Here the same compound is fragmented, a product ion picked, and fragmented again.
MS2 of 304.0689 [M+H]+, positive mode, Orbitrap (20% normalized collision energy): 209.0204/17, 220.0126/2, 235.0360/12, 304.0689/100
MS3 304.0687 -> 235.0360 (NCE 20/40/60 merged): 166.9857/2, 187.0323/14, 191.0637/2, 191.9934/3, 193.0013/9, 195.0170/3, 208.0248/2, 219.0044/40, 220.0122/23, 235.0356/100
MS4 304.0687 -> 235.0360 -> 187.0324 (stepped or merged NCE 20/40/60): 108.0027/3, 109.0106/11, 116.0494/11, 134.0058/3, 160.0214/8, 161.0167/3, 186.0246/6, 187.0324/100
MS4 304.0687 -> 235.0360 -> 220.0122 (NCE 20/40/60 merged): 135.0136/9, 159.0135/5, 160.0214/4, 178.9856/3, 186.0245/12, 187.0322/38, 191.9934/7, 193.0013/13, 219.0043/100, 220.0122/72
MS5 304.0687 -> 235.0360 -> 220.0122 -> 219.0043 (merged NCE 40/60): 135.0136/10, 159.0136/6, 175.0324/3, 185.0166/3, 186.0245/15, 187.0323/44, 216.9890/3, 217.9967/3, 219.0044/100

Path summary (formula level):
C13H14N5S2+ -(C2H3N3)-> C11H11N2S2+ -(CH4S)-> C10H7N2S+
C13H14N5S2+ -(C2H3N3)-> C11H11N2S2+ -(CH3)-> C10H8N2S2+ -(H)-> C10H7N2S2+
- Molecular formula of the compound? C13H13N5S2
- Best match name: 4-(methylsulfanyl)-2-[3-(2H-1,2,3-triazol-2-yl)azetidin-1-yl]-1,3-benzothiazole
- Which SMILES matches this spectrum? CSc1cccc2sc(N3CC(n4nccn4)C3)nc12
